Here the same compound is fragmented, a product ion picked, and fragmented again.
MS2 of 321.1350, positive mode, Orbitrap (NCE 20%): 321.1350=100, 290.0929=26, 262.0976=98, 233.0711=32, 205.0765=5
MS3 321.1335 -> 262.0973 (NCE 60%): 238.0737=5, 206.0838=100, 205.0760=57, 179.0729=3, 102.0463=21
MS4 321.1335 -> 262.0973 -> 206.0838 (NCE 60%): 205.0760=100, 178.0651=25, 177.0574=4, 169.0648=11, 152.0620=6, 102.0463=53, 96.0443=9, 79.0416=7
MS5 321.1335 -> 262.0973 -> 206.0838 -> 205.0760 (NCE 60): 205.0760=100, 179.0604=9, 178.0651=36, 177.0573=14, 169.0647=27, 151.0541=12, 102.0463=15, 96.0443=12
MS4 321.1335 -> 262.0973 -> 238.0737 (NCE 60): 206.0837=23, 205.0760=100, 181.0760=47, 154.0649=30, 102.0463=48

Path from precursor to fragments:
C18H17N4O2+ -(C2H5NO)-> C16H12N3O+ -(C2H2NO)-> C14H10N2+ -(H)-> C14H9N2+
{"adduct": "[M+H]+", "formula": "C18H16N4O2", "smiles": "CNC(=O)CNC(=O)c1cc(-c2ccccn2)nc2ccccc12"}
